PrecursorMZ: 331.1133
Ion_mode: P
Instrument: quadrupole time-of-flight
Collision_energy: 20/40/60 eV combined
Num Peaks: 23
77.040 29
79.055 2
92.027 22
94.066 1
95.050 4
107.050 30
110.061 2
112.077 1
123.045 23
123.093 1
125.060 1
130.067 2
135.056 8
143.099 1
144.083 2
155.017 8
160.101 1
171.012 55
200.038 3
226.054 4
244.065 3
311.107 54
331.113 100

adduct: [M+H]+
neutral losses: FH (hydrogen fluoride) to 311.107
formula: C14H19FN2O4S
smiles: COc1ccc(S(=O)(=O)N2CC(NC(=O)C(C)(C)F)C2)cc1
name: 2-fluoro-N-[1-(4-methoxybenzenesulfonyl)azetidin-3-yl]-2-methylpropanamide
